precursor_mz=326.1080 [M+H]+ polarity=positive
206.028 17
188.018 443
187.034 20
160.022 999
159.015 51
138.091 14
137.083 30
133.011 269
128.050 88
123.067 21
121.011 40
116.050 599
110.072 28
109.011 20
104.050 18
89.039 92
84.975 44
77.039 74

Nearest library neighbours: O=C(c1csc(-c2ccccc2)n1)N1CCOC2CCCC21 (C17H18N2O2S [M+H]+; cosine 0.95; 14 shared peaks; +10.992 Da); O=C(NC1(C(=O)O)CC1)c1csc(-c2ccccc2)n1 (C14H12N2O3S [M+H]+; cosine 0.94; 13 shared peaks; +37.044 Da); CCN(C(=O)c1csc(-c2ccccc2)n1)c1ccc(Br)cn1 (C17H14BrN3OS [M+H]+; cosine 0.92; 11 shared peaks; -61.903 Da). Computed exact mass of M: 325.0997. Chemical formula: C16H15N5OS. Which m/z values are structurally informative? 77.039 = phenyl. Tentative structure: Cc1nnc2n1CCN(C(=O)c1csc(-c3ccccc3)n1)C2. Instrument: Bruker timsTOF Pro 2. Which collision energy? 60 eV. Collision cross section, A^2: 180.6.
